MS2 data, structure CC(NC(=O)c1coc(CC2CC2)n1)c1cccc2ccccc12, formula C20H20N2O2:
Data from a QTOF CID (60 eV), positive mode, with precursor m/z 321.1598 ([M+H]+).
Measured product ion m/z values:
127.054 999
153.069 582
153.152 119
161.059 117
129.033 79
309.165 62
134.018 56
